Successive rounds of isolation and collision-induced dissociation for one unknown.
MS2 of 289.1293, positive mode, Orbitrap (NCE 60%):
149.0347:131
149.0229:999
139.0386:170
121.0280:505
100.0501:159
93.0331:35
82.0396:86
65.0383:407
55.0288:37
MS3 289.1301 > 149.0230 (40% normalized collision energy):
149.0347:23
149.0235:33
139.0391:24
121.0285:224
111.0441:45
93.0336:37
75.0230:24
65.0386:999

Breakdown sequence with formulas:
C14H17N4O3+ -(C6H12N4)-> C8H5O3+
Which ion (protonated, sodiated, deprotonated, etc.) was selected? [M+H]+
Neutral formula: C14H16N4O3
Structure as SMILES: c1(CNC(=O)c2cccc(C(=O)O)c2)ncnn1C(C)C
